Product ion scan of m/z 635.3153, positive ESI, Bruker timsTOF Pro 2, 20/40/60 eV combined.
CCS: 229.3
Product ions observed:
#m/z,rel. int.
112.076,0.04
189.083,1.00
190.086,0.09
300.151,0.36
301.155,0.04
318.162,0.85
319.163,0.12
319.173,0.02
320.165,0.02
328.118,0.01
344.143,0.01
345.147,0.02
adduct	[2M+H]+
formula	C17H20FN3O2
rdbe	9
smiles	CC(NC(=O)C1CC(C)(O)C1)c1ccc(-n2cccn2)c(F)c1
name	N-[(1R)-1-[3-fluoro-4-(1H-pyrazol-1-yl)phenyl]ethyl]-3-hydroxy-3-methylcyclobutane-1-carboxamide
